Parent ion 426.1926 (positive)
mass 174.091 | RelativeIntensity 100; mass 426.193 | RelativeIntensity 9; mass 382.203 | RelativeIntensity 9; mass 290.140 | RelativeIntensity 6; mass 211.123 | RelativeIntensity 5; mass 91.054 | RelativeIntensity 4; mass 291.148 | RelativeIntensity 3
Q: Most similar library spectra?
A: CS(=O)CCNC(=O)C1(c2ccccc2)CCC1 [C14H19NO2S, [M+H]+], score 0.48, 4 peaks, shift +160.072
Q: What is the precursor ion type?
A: [M+H]+
Q: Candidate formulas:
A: C19H29Cl2N7 (-1.9 ppm), C20H24ClN9 (+2.4 ppm), C24H28ClN3O2 (-4.0 ppm), C17H33ClF4NO2P (-4.8 ppm); 61 CHNOPSFCl formulas within 5 ppm
Q: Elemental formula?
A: C24H28ClN3O2
Q: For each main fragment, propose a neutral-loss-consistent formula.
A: 382.203 C23H29ClN3+, 211.123 C14H15N2+, 174.091 C11H12NO+
Q: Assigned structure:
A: COc1ccc2c(c1)c(CN1CCC(C(=O)NCc3ccccc3Cl)CC1)cn2C
Q: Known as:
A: N-[(2-CHLOROPHENYL)METHYL]-1-[(5-METHOXY-1-METHYL-1H-INDOL-3-YL)METHYL]PIPERIDINE-4-CARBOXAMIDE
Q: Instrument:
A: Orbitrap ID-X
Q: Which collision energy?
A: NCE 20%
